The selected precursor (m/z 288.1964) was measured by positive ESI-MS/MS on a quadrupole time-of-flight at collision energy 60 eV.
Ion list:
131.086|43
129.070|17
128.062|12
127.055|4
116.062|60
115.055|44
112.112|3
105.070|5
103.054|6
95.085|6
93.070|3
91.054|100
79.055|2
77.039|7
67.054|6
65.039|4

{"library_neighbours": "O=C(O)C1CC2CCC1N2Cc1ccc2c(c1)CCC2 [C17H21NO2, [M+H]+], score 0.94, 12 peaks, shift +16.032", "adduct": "[M+H]+", "neutral_mass": "287.1885", "candidate_formulas": "C18H25NO2 (+2.1 ppm), C8H23F2N7O2 (+3.5 ppm), C11H22FN7O (+7.4 ppm); 8 CHNOPSFCl formulas within 10 ppm", "formula": "C18H25NO2", "fragments": "131.086 C10H11+; 129.070 C10H9+; 128.062 C10H8+; 116.062 C9H8+; 115.055 C9H7+; 91.054 C7H7+; 77.039 C6H5+; 67.054 C5H7+", "smiles": "CC1CC(CO)CCN1C(=O)Cc1cccc(C2CC2)c1"}
